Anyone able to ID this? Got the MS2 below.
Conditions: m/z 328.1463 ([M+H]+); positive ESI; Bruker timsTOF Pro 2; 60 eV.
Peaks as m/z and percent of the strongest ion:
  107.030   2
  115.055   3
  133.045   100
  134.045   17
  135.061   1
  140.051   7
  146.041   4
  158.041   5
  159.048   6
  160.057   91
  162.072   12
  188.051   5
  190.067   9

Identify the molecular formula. C18H18FN3O2
Propose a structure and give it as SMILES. Cc1nc2cc(F)ccc2cc1C(=O)N1CCC2(CNC(=O)C2)C1
